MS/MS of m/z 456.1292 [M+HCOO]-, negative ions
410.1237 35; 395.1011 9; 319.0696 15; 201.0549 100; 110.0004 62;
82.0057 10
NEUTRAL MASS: 411.1318
CANDIDATE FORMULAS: C15H18FN7O6 (+1.8 ppm), C22H21NO7 (-2.0 ppm), C11H23ClN9O4P (+2.6 ppm), C14H28ClF2NO6S (+3.9 ppm); 85 CHNOPSFCl formulas within 5 ppm
FORMULA: C22H21NO7
FRAGMENTS: 410.1237 C22H20NO7-, 395.1011 C21H17NO7-, 319.0696 C15H13NO7-, 201.0549 C12H9O3-, 110.0004 C5H2O3-, 82.0057 C4H2O2-
GROUPS: amide; methoxy; benzene ring
SMILES: COc1cc(NC(=O)c2cc(=O)c(OCc3ccccc3)co2)cc(OC)c1OC
INSTRUMENT: Orbitrap ID-X
COLLISION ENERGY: NCE 30
